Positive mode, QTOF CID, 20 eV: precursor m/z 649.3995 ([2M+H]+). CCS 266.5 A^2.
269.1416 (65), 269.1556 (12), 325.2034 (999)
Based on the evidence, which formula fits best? C19H24N4O
Sum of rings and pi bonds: 10
Q: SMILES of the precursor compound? CNc1ccc(C(=O)N2CCN(C(C)(C)C)c3ccccc32)cn1
Identify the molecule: 5-(4-tert-butyl-1,2,3,4-tetrahydroquinoxaline-1-carbonyl)-N-methylpyridin-2-amine
